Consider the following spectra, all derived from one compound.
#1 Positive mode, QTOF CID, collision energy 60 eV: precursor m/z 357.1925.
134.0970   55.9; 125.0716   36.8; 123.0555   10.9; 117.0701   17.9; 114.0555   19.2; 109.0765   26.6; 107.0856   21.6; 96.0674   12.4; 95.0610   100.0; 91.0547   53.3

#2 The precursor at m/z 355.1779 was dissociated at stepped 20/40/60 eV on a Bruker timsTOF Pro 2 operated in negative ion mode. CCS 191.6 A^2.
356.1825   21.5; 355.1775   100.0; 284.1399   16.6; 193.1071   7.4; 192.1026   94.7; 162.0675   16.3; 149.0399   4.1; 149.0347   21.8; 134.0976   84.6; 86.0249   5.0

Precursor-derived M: 356.1852 from 357.1925 as [M+H]+; 356.1852 from 355.1779 as [M-H]-.
1. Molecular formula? C19H24N4O3
2. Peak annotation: from the [M-H]- precursor, 284.1399 C16H18N3O2-, 192.1026 C11H14NO2-, 162.0675 C8H8N3O-, 149.0347 C7H5N2O2-, 134.0976 C9H12N-
3. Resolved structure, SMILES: CCc1cc(NC(=O)C2OCC(=O)N(C)C2c2cnn(C)c2)ccc1C
